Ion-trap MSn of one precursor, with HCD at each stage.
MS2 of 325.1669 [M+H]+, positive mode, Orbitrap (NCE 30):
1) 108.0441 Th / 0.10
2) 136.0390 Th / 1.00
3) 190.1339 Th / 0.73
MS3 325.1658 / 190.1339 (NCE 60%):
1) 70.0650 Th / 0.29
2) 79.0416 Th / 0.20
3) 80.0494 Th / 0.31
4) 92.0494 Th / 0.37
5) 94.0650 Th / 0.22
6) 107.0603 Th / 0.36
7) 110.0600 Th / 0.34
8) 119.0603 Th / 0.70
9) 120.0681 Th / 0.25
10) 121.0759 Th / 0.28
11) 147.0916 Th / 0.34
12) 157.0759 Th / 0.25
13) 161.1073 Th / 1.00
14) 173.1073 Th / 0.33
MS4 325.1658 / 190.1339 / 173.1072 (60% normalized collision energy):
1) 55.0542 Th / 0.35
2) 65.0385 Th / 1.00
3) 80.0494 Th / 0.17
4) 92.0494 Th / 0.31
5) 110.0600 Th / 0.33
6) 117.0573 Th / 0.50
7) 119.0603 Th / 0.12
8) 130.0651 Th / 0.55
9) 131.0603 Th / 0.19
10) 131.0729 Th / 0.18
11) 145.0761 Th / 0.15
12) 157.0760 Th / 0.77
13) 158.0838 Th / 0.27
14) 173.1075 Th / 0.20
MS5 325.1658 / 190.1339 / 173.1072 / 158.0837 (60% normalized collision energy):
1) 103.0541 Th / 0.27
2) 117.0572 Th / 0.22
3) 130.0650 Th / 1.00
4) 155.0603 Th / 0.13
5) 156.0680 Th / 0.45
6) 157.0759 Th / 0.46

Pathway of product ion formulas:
C18H21N4O2+, minus C7H5NO2 gives C11H16N3+, minus H3N gives C11H13N2+, minus CH3 gives C10H10N2+
Composition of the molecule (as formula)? C18H20N4O2
Output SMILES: O=C(Cn1ccccc1=O)N1Cc2ncccc2N2CCCC2C1
